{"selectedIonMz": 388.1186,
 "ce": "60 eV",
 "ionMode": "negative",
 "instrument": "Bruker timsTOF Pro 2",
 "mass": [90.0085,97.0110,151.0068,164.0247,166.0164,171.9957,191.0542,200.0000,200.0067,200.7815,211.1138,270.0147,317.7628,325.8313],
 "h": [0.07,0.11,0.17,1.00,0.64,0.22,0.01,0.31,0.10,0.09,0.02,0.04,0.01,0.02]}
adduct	[M-H]-
formula	C18H20ClN5O3
smiles	CCOCC1CN(C(=O)Nc2ccn(-c3ccc(Cl)cc3C#N)n2)CCO1
